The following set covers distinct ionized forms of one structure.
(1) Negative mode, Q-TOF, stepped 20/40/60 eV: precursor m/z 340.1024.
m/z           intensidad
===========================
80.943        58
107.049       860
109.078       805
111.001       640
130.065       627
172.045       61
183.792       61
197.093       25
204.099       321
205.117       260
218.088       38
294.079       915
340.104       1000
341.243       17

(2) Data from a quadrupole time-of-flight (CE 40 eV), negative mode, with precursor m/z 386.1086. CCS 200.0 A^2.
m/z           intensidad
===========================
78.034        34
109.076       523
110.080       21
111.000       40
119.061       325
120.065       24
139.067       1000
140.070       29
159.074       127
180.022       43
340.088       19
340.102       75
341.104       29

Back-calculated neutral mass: 341.1097 from 340.1024 as [M-H]-; 341.1104 from 386.1086 as [M+HCOO]-.
Which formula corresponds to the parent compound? C16H18ClF2N3O
Can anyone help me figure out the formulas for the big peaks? from the [M+HCOO]- precursor, 340.102 C16H17ClF2N3O-, 159.074 C7H9F2N2-, 139.067 C7H8FN2-, 119.061 C7H7N2-, 109.076 C6H9N2-
Top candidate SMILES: Cc1nn(C(F)F)c(C)c1CC(=O)NC(C)c1ccc(Cl)cc1
